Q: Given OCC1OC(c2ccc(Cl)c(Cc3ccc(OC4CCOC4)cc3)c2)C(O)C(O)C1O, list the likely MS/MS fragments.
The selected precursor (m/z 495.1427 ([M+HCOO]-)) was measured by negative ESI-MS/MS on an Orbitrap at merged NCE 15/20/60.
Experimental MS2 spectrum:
495.141: 100, 449.136: 56 C23H26ClO7-, 44.998: 53, 371.104: 21 C21H20ClO4-, 431.125: 4 C23H24ClO6-, 59.013: 4 C2H3O2-, 359.104: 3 C20H20ClO4-, 55.018: 3, 379.094: 3 C19H20ClO6-, 395.104: 2 C23H20ClO4-, 357.088: 2 C20H18ClO4-, 329.094: 2 C19H18ClO3-
